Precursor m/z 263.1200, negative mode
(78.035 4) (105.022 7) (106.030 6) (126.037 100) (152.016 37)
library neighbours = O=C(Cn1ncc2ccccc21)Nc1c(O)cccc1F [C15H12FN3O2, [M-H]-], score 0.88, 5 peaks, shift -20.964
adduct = [M-H]-
candidate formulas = C14H17FN2O2 (-0.5 ppm), C11H18F2N2O3 (-4.8 ppm), C7H14F2N8O (+5.3 ppm), C9H20N4O3S (+6.3 ppm); 15 CHNOPSFCl formulas within 10 ppm
formula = C14H17FN2O2
groups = alcohol; benzene ring; aryl fluoride
smiles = OC1(CNc2nc3c(F)cccc3o2)CCCCC1
instrument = Bruker timsTOF Pro 2
collision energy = 40 eV
ccs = 163.6
